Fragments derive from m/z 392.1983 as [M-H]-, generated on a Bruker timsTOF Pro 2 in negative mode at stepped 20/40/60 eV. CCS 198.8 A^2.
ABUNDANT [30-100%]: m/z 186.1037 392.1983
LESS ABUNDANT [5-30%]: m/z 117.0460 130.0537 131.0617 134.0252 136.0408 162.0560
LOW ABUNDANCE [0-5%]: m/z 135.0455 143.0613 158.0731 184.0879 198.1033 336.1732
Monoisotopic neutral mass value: 393.2052. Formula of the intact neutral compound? C23H27N3O3. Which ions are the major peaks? 186.1037 C11H12N3-, 131.0617 C8H7N2-, 130.0537 C8H6N2-. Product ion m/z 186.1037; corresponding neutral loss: C12H14O3. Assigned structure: CCOc1cc(CN2CCCC2c2nc3ccccc3[nH]2)ccc1OC(=O)CC.
